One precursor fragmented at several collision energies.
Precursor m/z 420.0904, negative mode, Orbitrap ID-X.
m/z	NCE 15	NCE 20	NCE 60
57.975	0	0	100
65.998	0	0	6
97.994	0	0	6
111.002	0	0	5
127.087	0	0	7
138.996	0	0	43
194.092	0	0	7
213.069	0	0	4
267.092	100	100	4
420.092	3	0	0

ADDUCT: [M-H]-
FORMULA: C18H20ClN5O3S
SMILES: NC(=O)C1CCN(C(=O)Cc2csc(NC(=O)Nc3ccc(Cl)cc3)n2)CC1
NAME: 1-[2-(2-{[(4-CHLOROPHENYL)CARBAMOYL]AMINO}-1,3-THIAZOL-4-YL)ACETYL]PIPERIDINE-4-CARBOXAMIDE
